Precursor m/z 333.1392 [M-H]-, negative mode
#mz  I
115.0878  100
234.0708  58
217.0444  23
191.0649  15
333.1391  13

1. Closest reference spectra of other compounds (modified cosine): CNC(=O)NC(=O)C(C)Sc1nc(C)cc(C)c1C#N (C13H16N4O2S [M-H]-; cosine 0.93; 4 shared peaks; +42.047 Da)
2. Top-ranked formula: C16H22N4O2S
3. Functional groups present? amide, imide, nitrile, urea, thioether, pyridine
4. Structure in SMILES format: Cc1cc(C)c(C#N)c(SC(C)C(=O)NC(=O)NCC(C)C)n1
5. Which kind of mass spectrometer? Bruker timsTOF Pro 2
6. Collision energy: 20 eV
7. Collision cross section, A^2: 185.1
